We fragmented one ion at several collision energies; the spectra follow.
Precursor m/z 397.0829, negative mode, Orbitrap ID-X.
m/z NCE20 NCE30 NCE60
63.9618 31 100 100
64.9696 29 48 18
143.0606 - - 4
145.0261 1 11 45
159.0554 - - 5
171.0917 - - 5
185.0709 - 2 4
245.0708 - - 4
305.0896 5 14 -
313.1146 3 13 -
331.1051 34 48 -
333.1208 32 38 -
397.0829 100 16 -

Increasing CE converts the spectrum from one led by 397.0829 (C18H16F3N2O3S-) to one led by 63.9618 (O2S-).
1. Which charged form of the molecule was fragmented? [M-H]-
2. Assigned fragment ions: 333.1208 C18H16F3N2O-, 331.1051 C18H14F3N2O-, 313.1146 C18H15F2N2O-, 305.0896 C16H12F3N2O-, 64.9696 HO2S-, 63.9618 O2S-
3. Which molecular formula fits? C18H17F3N2O3S
4. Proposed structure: O=C(Nc1ccc(N2CCCCS2(=O)=O)cc1)c1ccccc1C(F)(F)F
